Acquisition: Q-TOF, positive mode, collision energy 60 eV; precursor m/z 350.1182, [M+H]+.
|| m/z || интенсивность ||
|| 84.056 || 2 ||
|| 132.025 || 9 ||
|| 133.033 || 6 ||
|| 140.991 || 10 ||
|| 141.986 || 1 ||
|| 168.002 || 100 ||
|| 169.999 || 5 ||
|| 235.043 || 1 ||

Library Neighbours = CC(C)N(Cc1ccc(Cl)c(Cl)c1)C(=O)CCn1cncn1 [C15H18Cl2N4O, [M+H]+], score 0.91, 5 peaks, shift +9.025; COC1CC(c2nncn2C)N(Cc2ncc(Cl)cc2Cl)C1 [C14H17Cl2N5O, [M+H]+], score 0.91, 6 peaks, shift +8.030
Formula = C16H17ClFN5O
Fragments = 168.002 C8H4ClFN+; 140.991 C7H3ClF+; 133.033 C8H4FN+; 132.025 C8H3FN+
Groups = methoxy, tertiary amine, nitrile, benzene ring, pyrrolidine, aryl fluoride, aryl chloride
Smiles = c1(C)n[nH]c(C2CC(OC)CN2Cc2ccc(F)c(C#N)c2Cl)n1
